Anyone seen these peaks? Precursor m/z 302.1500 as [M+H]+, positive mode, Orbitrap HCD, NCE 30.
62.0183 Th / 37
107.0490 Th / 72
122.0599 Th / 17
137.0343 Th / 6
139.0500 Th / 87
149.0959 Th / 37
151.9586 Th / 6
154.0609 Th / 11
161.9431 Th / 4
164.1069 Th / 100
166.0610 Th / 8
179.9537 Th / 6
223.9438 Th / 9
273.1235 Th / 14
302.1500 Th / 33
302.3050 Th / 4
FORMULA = C16H19N3O3
FRAGMENTS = 164.1069 C10H14NO+, 139.0500 C6H7N2O2+, 107.0490 C7H7O+
SMILES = CCCOc1ccc(CNC(=O)c2cnc(OC)nc2)cc1
NAME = 2-METHOXY-N-[(4-PROPOXYPHENYL)METHYL]PYRIMIDINE-5-CARBOXAMIDE
